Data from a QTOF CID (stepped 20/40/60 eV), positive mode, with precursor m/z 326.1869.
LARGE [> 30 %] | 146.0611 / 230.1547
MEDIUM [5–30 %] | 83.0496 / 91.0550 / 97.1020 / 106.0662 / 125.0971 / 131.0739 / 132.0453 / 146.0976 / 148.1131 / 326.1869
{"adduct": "[M+H]+", "precursor_ion": "C19H24N3O2+", "diagnostic_ions": "91.0550 = benzyl/tropylium", "formula": "C19H23N3O2", "groups": "amide; benzene ring; pyrimidine", "smiles": "CC1(C)C(C(=O)Nc2cccc(Cn3cccnc3=O)c2)C1(C)C"}
